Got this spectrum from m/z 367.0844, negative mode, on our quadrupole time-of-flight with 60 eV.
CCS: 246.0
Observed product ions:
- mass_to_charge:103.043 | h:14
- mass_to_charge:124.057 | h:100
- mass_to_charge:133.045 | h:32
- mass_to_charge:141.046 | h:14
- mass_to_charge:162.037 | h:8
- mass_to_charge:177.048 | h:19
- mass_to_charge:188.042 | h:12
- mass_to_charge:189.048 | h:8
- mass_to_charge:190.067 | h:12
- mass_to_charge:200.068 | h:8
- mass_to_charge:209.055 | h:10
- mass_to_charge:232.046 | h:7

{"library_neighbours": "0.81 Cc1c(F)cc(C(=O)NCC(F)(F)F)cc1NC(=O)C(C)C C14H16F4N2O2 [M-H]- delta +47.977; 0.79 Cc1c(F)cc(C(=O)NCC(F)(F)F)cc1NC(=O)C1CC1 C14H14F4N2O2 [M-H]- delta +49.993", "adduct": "[M+Cl]-", "candidate_formulas": "C15H16F4N2O2 (+0.6 ppm), C12H20N4O5S (-1.3 ppm), C12H26ClO6P (-1.7 ppm); 72 CHNOPSFCl formulas within 10 ppm", "formula": "C15H16F4N2O2", "fragments": "200.068 C10H9F3N-; 190.067 C11H9FNO-; 124.057 C7H7FN-; 103.043 C7H5N-", "smiles": "Cc1c(F)cc(C(=O)NCC(F)(F)F)cc1NC(=O)C1CC1C"}
